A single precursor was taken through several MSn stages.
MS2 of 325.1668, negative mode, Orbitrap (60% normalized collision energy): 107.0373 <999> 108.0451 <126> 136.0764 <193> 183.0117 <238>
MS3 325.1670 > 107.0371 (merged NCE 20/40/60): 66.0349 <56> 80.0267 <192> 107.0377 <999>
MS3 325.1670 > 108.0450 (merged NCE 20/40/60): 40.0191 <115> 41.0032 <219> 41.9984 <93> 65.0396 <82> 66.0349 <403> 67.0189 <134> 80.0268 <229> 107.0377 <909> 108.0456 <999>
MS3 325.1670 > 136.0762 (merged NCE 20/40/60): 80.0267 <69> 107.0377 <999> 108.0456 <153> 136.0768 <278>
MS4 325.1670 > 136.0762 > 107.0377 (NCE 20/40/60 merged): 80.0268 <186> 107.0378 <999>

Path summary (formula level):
C18H21N4O2- -(C12H15N3O)-> C6H6NO-
C18H21N4O2- -(C10H11N3O)-> C8H10NO- -(C2H5)-> C6H5NO-
ADDUCT: [M-H]-
FORMULA: C18H22N4O2
SMILES: CCOc1cccc(NC(=O)NC2CCN(c3ccccn3)C2)c1
